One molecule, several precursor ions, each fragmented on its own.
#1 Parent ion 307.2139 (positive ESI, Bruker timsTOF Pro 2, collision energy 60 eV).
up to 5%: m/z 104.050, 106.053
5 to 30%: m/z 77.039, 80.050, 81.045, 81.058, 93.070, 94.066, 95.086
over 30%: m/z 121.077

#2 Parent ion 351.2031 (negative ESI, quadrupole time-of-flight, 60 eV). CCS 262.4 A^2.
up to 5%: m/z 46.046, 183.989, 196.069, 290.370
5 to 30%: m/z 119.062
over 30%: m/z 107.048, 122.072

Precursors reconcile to 306.2066 from 307.2139 as [M+H]+, 306.2049 from 351.2031 as [M+HCOO]-.
Formula: C16H26N4O2
Fragments: from the [M+H]+ precursor, 121.077 C7H9N2+; 95.086 C7H11+; 94.066 C6H8N+; 93.070 C7H9+; 77.039 C6H5+
Smiles: C1CC(NC(=O)NC2CCc3cn[nH]c3C2)CCC1COC
